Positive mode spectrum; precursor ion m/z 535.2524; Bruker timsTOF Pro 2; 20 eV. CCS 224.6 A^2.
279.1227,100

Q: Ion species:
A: [2M+Na]+
Q: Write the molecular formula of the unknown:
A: C14H16N4O
Q: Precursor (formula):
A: C28H32N8NaO2+
Q: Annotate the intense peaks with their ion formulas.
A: 279.1227 C14H16N4NaO+
Q: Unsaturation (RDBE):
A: 9
